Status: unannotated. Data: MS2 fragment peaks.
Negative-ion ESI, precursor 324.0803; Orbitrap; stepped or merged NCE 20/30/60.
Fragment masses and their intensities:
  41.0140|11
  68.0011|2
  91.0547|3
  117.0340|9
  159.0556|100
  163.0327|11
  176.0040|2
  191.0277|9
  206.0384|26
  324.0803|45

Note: [M-H]- assumed; M = 324.0803 + 1.0073 = 325.0876 Da.
For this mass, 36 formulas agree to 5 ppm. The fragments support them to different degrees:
C14H13F2N3O4 +0.5 ppm, 87%
C12H15F4N3OS +1.2 ppm, 100%
C10H12FN9OS +1.9 ppm, 100%
C17H15N3O2S -2.8 ppm, 100%
C8H17FN7O2PS -3.2 ppm, 100%
Fragment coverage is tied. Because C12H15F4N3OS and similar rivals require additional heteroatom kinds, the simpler C17H15N3O2S is chosen (-2.8 ppm; RDBE 12).
My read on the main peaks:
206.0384 C9H8N3OS-, loss of C8H6O
191.0277 C9H7N2OS-, loss of C8H7NO
163.0327 C8H7N2S-, loss of C9H7NO2
117.0340 C8H5O-, loss of C9H9N3OS
41.0140 CHN2-, loss of C16H13NO2S
Parts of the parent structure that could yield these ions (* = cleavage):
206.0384 *Nc1nnc(-c2ccccc2SC)o1
191.0277 *c1nnc(-c2ccccc2SC)o1
117.0340 *C(=O)Cc1ccccc1
Verdict: CSc1ccccc1-c1nnc(NC(=O)Cc2ccccc2)o1 (formula C17H15N3O2S).
